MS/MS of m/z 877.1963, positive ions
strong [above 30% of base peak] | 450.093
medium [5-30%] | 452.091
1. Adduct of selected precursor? [2M+Na]+
2. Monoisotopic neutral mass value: 427.1024
3. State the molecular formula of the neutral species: C21H21N3O3S2
4. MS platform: Bruker timsTOF Pro 2
5. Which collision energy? 40 eV
6. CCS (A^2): 275.8
